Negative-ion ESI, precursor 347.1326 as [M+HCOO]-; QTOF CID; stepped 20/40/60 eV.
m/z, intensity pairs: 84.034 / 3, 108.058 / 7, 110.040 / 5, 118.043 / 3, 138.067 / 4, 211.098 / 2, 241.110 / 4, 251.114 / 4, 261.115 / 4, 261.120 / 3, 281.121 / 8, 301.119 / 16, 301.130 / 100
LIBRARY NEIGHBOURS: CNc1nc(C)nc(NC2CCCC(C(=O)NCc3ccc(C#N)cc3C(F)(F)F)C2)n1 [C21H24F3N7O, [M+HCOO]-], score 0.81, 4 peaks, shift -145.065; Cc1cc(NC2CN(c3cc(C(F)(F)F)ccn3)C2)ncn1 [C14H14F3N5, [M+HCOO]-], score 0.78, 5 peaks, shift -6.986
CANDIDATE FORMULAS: C11H22N6S2 (-1.1 ppm), C13H17F3N4O (-3.5 ppm), C11H19FN6OS (+6.3 ppm), C9H19N8O2P (-8.1 ppm), C9H21F2N4O3P (+8.2 ppm); 36 CHNOPSFCl formulas within 10 ppm
FORMULA: C13H17F3N4O
FRAGMENTS: 301.130 C13H16F3N4O-, 281.121 C13H15F2N4O-, 110.040 C6H5FN-
SMILES: Cc1cc(NCC23CNCC2(C(F)(F)F)C3)nc(CO)n1
